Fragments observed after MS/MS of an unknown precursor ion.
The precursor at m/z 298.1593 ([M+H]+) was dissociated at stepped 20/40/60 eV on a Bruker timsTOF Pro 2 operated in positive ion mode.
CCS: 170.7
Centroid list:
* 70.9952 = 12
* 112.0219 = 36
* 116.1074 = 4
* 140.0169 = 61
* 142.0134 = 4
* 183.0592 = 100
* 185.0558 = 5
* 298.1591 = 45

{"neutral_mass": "297.1511", "fragments": "183.0592 C8H11N2OS+; 140.0169 C6H6NOS+; 116.1074 C6H14NO+; 112.0219 C5H6NS+", "formula": "C14H23N3O2S", "groups": "amide; tertiary amine; morpholine; thiazole", "smiles": "Cc1nc(C)c(C(=O)NCCN2CCOC(C)(C)C2)s1"}
